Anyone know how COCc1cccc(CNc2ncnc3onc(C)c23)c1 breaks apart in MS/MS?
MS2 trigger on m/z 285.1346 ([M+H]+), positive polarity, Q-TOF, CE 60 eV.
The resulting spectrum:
#Peak m/z|Rel. Int.|assignment
77.040|100|C6H5+
105.071|90|C8H9+
103.055|69|C8H7+
79.055|62|C6H7+
91.055|10|C7H7+
140.050|9|
115.055|8|C9H7+
167.061|8|
118.065|6|C8H8N+
116.050|6|C8H6N+
117.058|5|C8H7N+
168.069|5|
89.040|4|C7H5+
142.067|3|
127.054|3|
154.066|3|
CCS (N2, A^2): 170.3
